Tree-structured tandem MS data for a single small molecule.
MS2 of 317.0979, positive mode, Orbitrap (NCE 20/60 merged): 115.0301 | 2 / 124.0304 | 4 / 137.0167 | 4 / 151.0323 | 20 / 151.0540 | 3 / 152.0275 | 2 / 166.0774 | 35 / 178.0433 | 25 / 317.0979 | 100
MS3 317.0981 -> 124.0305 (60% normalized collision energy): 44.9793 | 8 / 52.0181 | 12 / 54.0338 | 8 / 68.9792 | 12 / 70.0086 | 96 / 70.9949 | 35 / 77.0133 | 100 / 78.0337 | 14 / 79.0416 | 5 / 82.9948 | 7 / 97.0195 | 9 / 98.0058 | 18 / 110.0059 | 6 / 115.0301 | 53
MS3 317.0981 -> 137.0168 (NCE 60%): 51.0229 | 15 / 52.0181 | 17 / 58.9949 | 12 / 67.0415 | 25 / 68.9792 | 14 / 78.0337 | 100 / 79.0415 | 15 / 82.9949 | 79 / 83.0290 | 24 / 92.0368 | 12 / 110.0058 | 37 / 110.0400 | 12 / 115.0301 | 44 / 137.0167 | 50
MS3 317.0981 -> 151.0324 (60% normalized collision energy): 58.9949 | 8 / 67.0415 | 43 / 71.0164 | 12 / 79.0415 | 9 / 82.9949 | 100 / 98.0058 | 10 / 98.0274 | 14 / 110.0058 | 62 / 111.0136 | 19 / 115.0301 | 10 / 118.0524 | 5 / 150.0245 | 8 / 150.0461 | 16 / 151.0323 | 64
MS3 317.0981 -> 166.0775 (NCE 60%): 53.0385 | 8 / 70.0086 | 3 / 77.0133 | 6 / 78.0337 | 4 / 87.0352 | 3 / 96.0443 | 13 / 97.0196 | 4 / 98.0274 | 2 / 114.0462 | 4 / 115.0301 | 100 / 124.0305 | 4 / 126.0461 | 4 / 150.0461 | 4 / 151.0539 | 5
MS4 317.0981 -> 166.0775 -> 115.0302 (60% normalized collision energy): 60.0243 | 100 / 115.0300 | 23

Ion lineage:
C14H14FN6S+ -(C9H11N3S)-> C5H3FN3+
C14H14FN6S+ -(C8H9FN4)-> C6H5N2S+
C14H14FN6S+ -(C6H5N3S)-> C8H9FN3+
{"adduct": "[M+H]+", "formula": "C14H13FN6S", "smiles": "Fc1cnc(N2CCN(c3nc4cnccc4s3)CC2)nc1"}
